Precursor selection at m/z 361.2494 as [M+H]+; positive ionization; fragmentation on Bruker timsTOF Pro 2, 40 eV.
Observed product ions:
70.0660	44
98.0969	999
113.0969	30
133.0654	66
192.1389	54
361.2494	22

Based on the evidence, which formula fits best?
C21H32N2O3
Canonical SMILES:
CC(C)C1CCOC1C(=O)NCc1ccc(OCCN2CCCC2)cc1
